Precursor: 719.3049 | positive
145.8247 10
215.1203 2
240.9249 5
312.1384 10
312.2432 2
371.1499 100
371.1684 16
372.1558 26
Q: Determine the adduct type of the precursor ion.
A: [2M+Na]+
Q: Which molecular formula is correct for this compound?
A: C20H20N4O2
Q: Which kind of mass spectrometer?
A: Bruker timsTOF Pro 2
Q: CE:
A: 20 eV
Q: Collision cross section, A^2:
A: 236.5
